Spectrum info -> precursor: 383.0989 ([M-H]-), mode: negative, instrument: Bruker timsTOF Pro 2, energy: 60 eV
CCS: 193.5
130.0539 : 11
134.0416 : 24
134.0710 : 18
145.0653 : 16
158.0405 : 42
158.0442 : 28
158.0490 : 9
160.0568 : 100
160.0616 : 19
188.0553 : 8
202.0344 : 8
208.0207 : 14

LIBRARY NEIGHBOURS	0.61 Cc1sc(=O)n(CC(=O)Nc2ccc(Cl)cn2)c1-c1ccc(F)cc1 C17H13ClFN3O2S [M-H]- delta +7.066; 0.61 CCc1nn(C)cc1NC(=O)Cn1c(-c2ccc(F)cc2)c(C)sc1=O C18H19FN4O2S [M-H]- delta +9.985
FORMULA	C19H17FN4O2S
SMILES	c1cc(-c2c(C)sc(=O)n2CC(=O)Nc2ccc(C3CC3)nn2)ccc1F
NAME	N-(6-cyclopropylpyridazin-3-yl)-2-[4-(4-fluorophenyl)-5-methyl-2-oxo-2,3-dihydro-1,3-thiazol-3-yl]acetamide
